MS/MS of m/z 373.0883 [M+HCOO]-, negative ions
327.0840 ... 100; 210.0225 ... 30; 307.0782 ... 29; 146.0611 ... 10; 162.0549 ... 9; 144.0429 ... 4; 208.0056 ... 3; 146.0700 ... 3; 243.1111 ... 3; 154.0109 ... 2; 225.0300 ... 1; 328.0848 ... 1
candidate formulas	C9H12F4N6O3 (-1.8 ppm), C14H17FN2O4S (+2.4 ppm), C9H18ClFN6O2S (+5.0 ppm), C11H15F3N2O6 (+5.7 ppm); 79 CHNOPSFCl formulas within 10 ppm
formula	C14H17FN2O4S
smiles	C1(CO)CC(F)CN1S(=O)(=O)c1ccc2c(c1)C(=O)NCC2
instrument	Bruker timsTOF Pro 2
collision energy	stepped 20/40/60 eV
ccs	241.9
